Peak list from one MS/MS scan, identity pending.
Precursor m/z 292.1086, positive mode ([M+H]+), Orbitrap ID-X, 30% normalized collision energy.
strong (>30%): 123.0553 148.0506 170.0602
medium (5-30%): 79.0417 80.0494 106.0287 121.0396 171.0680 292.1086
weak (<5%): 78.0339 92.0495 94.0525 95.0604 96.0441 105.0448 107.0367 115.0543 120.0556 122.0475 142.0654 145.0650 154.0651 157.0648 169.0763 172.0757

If [M+H]+ is correct, the neutral compound is 292.1086 - 1.0073 = 291.1013 Da.
Only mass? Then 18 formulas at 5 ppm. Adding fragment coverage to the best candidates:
C9H15ClFN7O +0.9 ppm, 65%
C8H15FN7O2P +1.5 ppm, 100%
C17H13N3O2 +1.9 ppm, 100%
C14H14FN3O3 -2.0 ppm, 100%
C9H17N5O4S +4.1 ppm, 44%
Equal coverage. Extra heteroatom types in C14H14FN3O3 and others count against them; C17H13N3O2 stands (+1.9 ppm, RDBE 13).
Fragment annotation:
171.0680 C11H9NO+, loss of C6H5N2O
170.0602 C11H8NO+, loss of C6H6N2O
148.0506 C7H6N3O+, loss of C10H8O
123.0553 C6H7N2O+, loss of C11H7NO
121.0396 C6H5N2O+, loss of C11H9NO
106.0287 C6H4NO+, loss of C11H10N2O
105.0448 C6H5N2+, loss of C11H9NO2
80.0494 C5H6N+, loss of C12H8N2O2
79.0417 C5H5N+, loss of C12H9N2O2
Each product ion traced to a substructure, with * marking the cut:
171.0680 *N=Cc1c(O)ccc2ccccc12
170.0602 *N=Cc1c(O)ccc2ccccc12
148.0506 *C=NNC(=O)c1ccncc1
123.0553 *NC(=O)c1ccncc1
Verdict: O=C(NN=Cc1c(O)ccc2ccccc12)c1ccncc1 (formula C17H13N3O2).
What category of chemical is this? Naphthalenes / Naphthols and derivatives
